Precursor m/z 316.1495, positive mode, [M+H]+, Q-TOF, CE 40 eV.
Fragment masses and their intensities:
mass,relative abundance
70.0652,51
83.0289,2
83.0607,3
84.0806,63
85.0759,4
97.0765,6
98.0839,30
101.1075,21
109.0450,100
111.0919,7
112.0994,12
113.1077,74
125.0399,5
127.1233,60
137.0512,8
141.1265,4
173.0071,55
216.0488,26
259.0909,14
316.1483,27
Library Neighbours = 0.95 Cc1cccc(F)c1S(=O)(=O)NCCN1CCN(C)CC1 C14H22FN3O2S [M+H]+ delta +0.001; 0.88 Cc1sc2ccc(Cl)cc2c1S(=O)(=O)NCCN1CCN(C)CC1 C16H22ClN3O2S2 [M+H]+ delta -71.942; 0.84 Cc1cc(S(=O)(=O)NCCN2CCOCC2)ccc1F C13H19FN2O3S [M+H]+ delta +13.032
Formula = C14H22FN3O2S
Precursor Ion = C14H23FN3O2S+
Fragments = 113.1077 C6H13N2+, 109.0450 C7H6F+, 84.0806 C5H10N+
Smiles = Cc1cc(F)ccc1S(=O)(=O)NCCN1CCN(C)CC1
Name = 4-fluoro-2-methyl-N-[2-(4-methylpiperazin-1-yl)ethyl]benzene-1-sulfonamide
